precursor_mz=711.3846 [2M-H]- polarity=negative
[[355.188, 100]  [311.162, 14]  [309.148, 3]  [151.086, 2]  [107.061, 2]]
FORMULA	C18H24N6O2
GROUPS	amide, pyrazole
SMILES	c1(C2CC2)nnc(CNC(=O)c2n[nH]c3c2CC(C)OC3C)n1C1CC1
INSTRUMENT	Bruker timsTOF Pro 2
COLLISION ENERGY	stepped 20/40/60 eV
CCS	263.1
